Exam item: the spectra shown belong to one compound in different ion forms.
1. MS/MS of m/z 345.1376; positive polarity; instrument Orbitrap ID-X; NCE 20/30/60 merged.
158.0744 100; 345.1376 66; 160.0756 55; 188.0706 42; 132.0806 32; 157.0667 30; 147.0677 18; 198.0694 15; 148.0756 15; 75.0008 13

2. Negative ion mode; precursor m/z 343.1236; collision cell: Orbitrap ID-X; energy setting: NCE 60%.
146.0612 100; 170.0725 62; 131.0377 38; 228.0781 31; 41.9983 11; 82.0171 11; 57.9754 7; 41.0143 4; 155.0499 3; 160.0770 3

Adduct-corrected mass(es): 344.1303 from 345.1376 as [M+H]+; 344.1309 from 343.1236 as [M-H]-.
Question: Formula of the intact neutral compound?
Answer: C17H20N4O2S
Question: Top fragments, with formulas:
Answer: from the [M-H]- precursor, 146.0612 C9H8NO-; 131.0377 C8H5NO-; 41.9983 CNO-
Question: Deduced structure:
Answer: n1(C)ccc2c(OCC(=O)Nc3nnc(CC(C)C)s3)cccc21
Question: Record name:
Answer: N-(5-isobutyl-1,3,4-thiadiazol-2-yl)-2-[(1-methyl-1H-indol-4-yl)oxy]acetamide
